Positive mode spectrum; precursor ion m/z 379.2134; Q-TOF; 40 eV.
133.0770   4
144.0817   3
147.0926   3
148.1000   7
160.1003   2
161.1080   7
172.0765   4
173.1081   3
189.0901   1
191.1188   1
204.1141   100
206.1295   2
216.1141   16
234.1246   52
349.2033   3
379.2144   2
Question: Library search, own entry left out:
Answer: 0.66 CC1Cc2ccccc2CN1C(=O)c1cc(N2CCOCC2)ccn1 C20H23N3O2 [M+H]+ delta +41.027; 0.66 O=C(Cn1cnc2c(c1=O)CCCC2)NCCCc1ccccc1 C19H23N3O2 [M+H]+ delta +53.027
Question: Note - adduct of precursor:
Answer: [M+H]+
Question: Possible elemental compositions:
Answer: C15H31F4N2O2P (+0.5 ppm), C22H26N4O2 (+1.4 ppm), C17H24F2N8 (-8.1 ppm), C18H22N10 (+8.5 ppm), C12H29F3N6O2S (+9.6 ppm); 52 CHNOPSFCl formulas within 10 ppm
Question: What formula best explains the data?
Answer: C22H26N4O2
Question: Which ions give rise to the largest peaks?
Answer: 234.1246 C12H16N3O2+; 216.1141 C12H14N3O+; 204.1141 C11H14N3O+; 173.1081 C11H13N2+; 172.0765 C11H10NO+; 161.1080 C10H13N2+; 148.1000 C9H12N2+; 133.0770 C8H9N2+
Question: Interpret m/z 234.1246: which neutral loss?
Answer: C10H11N
Question: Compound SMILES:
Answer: C12(CCOCC1)c1ncn(C)c1CCN2C(=O)Cc1cc2ccccc2n1C
